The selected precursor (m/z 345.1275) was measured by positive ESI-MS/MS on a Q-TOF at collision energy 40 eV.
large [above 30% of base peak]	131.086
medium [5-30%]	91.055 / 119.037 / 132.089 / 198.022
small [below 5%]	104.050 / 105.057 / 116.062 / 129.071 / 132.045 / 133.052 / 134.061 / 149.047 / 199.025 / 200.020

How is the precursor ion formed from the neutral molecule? [M+H]+
What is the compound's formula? C18H20N2O3S
What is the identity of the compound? 2-methanesulfonamido-N-(1,2,3,4-tetrahydronaphthalen-1-yl)benzamide
Annotated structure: c1ccc2c(c1)C(NC(=O)c1ccccc1NS(C)(=O)=O)CCC2
